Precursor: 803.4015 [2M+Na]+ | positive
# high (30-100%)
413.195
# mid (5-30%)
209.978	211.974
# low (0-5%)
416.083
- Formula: C23H26N4O2
- Identify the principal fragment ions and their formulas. 413.195 C23H26N4NaO2+
- Instrument: Bruker timsTOF Pro 2
- Which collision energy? 40 eV
- CCS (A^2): 285.7
